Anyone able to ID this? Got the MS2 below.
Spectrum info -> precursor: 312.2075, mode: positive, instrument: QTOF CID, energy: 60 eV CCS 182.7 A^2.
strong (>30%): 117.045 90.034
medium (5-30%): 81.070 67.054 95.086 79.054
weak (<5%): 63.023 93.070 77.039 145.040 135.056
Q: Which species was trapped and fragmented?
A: [M+H]+
Q: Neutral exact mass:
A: 311.1998
Q: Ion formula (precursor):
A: C19H26N3O+
Q: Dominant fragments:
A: 117.045 C7H5N2+, 90.034 C6H4N+, 81.070 C6H9+
Q: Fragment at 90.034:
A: C6H4N+
Q: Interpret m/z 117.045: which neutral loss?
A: C12H21NO
Q: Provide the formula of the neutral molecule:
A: C19H25N3O
Q: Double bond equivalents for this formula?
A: 9
Q: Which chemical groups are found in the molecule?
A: amide; nitrile; pyridine; pyrrolidine
Q: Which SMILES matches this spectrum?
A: Cc1nc(C(=O)N2CCCC2CC2CCCCC2)ccc1C#N
